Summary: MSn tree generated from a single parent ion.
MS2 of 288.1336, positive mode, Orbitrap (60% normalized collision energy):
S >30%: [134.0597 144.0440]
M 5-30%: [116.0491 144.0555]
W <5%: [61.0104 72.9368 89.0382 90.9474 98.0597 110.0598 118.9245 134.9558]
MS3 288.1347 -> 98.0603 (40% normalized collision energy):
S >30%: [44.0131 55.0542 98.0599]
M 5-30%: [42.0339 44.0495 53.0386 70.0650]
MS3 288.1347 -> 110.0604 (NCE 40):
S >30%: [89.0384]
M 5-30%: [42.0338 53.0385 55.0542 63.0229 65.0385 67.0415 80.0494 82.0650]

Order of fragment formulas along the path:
C15H18N3O3+ -(C10H10N2O2)-> C5H8NO+
C15H18N3O3+ -(C9H10N2O2)-> C6H8NO+
Which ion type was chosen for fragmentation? [M+H]+. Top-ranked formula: C15H17N3O3. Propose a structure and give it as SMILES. NC(=O)C1(O)CCN(C(=O)c2cccc3cc[nH]c23)CC1.
